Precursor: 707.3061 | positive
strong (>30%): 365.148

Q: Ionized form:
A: [2M+Na]+
Q: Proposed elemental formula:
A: C19H22N2O4
Q: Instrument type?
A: Bruker timsTOF Pro 2
Q: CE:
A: 60 eV
Q: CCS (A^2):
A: 261.4
